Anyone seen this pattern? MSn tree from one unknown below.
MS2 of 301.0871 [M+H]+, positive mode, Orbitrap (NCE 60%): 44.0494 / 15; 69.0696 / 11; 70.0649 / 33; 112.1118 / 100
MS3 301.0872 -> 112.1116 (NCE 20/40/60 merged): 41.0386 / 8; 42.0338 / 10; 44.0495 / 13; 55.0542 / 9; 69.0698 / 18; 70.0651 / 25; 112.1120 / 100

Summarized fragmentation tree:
C14H19Cl2N2O+ -(C7H5Cl2NO)-> C7H14N+
formula: C14H18Cl2N2O
smiles: CC1CCN(CC(=O)Nc2cc(Cl)cc(Cl)c2)CC1
